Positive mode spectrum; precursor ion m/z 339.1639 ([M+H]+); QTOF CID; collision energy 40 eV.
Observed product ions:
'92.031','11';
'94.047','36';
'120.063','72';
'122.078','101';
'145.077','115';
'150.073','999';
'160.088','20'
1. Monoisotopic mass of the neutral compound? 338.1554
2. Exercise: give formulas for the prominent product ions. 150.073 C6H10F2NO+; 145.077 C6H10FN2O+; 122.078 C5H10F2N+
3. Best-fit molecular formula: C16H20F2N4O2
4. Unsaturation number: 8
5. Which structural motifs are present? amide; tertiary amine; benzene ring; morpholine; imidazole
6. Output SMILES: Cc1ccc2[nH]c(CNC(=O)C3COCCN3CC(F)F)nc2c1
